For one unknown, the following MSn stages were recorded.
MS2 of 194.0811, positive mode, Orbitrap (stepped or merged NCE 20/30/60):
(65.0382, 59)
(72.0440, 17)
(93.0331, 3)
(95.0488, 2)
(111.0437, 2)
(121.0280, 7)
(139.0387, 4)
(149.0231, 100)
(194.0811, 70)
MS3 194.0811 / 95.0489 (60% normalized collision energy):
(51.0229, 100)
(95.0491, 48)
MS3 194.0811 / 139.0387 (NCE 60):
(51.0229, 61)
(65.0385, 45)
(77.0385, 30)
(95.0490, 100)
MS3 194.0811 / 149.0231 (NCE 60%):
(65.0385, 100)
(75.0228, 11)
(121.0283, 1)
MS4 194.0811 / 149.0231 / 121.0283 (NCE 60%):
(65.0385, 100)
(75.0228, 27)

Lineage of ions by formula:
C10H12NO3+, minus C4H5NO2 gives C6H7O+
C10H12NO3+, minus C3H5N gives C7H7O3+
C10H12NO3+, minus C2H7N gives C8H5O3+, minus CO gives C7H5O2+
How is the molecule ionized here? [M+H]+. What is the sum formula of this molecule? C10H11NO3. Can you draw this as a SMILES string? CN(C)C(=O)c1ccc(C(=O)O)cc1. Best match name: 4-(dimethylcarbamoyl)benzoic Acid.
